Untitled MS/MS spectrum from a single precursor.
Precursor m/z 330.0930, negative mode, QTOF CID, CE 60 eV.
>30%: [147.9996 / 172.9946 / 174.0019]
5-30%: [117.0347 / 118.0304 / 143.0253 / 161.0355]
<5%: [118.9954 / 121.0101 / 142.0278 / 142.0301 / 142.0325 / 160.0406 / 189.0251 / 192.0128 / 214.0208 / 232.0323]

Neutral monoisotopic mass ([M-H]-): 330.0930 + 1.0073 = 331.1003 Da
67 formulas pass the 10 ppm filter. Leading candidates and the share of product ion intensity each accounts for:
C13H18FN3O4S +0.2 ppm, 98%
C9H17N9OS2 +1.6 ppm, 98%
C16H17N3O3S +3.7 ppm, 99%
C16H17N3O3S explains the most fragment signal, so it is taken as the formula (+3.7 ppm, 10 rings plus double bonds).
Fragment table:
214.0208 C11H6N2OS-, loss of C5H10NO2
189.0251 C10H7NOS-, loss of C6H9N2O2
174.0019 C9H4NOS-, loss of C7H12N2O2
172.9946 C9H3NOS-, loss of C7H13N2O2
118.0304 C7H4NO-, loss of C9H12N2O2S
Putative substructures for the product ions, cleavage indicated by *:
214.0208 *Cc1nc(-c2ccc(*)c(C(N)=O)c2)cs1
189.0251 *Cc1nc(-c2ccc(O)c(*)c2)cs1
174.0019 *c1nc(-c2ccc(O)c(*)c2)cs1
172.9946 *c1nc(-c2ccc(O)c(*)c2)cs1
It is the C16H17N3O3S compound drawn as NC(=O)c1cc(-c2csc(CCN3CCCC3=O)n2)ccc1O.
